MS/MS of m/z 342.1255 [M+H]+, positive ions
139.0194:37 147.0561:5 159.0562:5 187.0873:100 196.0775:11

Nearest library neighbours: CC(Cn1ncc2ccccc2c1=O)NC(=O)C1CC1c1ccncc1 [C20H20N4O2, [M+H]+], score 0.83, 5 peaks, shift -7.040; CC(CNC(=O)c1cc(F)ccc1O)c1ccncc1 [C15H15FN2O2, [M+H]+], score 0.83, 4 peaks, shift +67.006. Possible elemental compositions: C20H20ClNO2 (-0.1 ppm), C18H16FN3O3 (+1.9 ppm), C14H25Cl2NO4 (+6.3 ppm), C11H19N9S2 (-6.6 ppm); 65 CHNOPSFCl formulas within 10 ppm. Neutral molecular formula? C18H16FN3O3. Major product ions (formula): 196.0775 C10H11FNO2+, 139.0194 C7H4FO2+. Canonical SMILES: CC(Cn1ncc2ccccc2c1=O)NC(=O)c1ccc(F)cc1O. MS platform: Bruker timsTOF Pro 2. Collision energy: 40 eV. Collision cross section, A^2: 176.5.
